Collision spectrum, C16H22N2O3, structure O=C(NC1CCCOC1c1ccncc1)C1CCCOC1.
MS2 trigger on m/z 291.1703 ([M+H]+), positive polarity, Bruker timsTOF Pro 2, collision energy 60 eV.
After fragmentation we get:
m/z = 134.0609,106.0657,80.0504,162.0921,79.0427
Rel. Int. = 100,24,6,4,3
ann = C8H8NO+,C7H8N+,C5H6N+,C10H12NO+,C5H5N+
Collision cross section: 166.3
